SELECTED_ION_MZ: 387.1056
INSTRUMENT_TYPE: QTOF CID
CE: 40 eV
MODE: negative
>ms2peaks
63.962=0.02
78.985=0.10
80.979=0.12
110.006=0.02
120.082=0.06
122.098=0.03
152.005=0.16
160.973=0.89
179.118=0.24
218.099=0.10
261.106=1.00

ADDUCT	[M+HCOO]-
FORMULA	C15H22N2O3S2
PRECURSOR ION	C16H23N2O5S2-
RDBE	6
GROUPS	sulfone; urea; thiophene
SMILES	CS(=O)(=O)c1ccc(CNC(=O)NCC2CCCC23CC3)s1
NAME	1-[(5-methanesulfonylthiophen-2-yl)methyl]-3-({spiro[2.4]heptan-4-yl}methyl)urea
